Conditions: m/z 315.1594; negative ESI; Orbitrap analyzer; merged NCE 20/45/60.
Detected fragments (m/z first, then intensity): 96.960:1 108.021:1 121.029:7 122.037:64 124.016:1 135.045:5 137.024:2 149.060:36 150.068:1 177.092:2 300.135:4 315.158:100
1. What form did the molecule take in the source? [M-H]-
2. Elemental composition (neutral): C19H24O4
3. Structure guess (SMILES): COc1cc(CC(C)C(C)Cc2ccc(O)c(O)c2)ccc1O
